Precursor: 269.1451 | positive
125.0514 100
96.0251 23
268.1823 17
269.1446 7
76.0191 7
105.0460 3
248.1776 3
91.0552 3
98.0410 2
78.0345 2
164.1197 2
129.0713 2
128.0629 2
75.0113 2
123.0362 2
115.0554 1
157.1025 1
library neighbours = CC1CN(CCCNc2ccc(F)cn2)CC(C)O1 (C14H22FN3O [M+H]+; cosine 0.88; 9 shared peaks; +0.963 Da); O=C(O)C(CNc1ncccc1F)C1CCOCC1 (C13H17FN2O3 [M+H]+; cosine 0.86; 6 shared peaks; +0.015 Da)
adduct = [M+H-NH3]+
neutral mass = 285.1641
formula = C17H20FN3
fragments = 125.0514 C6H6FN2+, 105.0460 C6H5N2+, 96.0251 C5H3FN+, 76.0191 C5H2N+
smiles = c1ccccc1C1(CN)CCN(c2ncccc2F)CC1
instrument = Bruker timsTOF Pro 2
collision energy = stepped 20/40/60 eV
ccs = 164.8
